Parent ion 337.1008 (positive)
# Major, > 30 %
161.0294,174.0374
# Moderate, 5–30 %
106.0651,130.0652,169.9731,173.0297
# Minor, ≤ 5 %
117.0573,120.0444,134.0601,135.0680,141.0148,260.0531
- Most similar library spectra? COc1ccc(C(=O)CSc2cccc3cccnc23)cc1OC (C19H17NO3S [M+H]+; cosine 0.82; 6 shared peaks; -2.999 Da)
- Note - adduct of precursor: [M+H]+
- Proposed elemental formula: C19H16N2O2S
- Count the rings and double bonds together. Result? 13
- Resolved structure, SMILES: CC(=O)Nc1ccc(C(=O)CSc2cccc3cccnc23)cc1
- Which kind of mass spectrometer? Orbitrap ID-X
- Collision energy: NCE 60
